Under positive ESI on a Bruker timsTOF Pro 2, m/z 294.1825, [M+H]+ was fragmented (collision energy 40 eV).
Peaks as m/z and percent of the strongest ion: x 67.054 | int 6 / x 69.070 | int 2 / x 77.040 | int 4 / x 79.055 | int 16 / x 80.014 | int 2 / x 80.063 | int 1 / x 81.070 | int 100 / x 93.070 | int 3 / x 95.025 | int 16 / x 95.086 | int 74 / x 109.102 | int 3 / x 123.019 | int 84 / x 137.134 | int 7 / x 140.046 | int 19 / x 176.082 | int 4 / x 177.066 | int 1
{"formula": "C15H23N3O3", "smiles": "CC(C)C(NC(=O)c1ccc(=O)[nH]n1)C1(CO)CCCC1", "name": "N-{1-[1-(hydroxymethyl)cyclopentyl]-2-methylpropyl}-6-oxo-1,6-dihydropyridazine-3-carboxamide"}
